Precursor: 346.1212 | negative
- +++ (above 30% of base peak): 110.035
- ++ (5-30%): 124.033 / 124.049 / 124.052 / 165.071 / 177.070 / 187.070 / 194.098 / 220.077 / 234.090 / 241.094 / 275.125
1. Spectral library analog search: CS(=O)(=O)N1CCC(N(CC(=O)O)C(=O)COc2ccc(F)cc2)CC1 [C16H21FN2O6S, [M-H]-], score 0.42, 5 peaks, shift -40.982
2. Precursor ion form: [M-H]-
3. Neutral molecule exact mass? 347.1281
4. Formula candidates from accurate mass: C17H18FN3O4 (+1.0 ppm), C8H17F4N9S (+6.1 ppm), C15H18ClN7O (+6.7 ppm); 72 CHNOPSFCl formulas within 10 ppm
5. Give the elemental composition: C17H18FN3O4
6. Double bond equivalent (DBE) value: 10
7. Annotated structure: COc1c(F)cccc1CC1CCCN1C(=O)c1cc(C(=O)O)[nH]n1
8. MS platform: Bruker timsTOF Pro 2
9. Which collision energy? 40 eV
10. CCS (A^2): 181.2
